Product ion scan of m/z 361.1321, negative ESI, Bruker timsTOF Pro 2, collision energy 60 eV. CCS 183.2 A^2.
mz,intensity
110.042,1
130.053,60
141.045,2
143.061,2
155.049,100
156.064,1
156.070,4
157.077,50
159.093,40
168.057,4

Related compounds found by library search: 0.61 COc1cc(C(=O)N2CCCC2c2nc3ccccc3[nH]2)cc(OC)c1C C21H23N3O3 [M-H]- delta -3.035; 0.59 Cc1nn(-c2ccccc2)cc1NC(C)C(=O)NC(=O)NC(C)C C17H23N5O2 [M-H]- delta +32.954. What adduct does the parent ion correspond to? [M-H]-. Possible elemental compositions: C17H19FN4O4 (+0.9 ppm), C12H28ClFN4OS2 (+4.6 ppm), C10H28ClN6O2PS (-7.4 ppm), C15H27N2O4PS (-9.8 ppm); 95 CHNOPSFCl formulas within 10 ppm. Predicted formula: C17H19FN4O4. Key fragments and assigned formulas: 168.057 C10H6N3-. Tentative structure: CCCc1nc(C(=O)N2CCOC(C(=O)O)C2)nn1-c1ccccc1F.
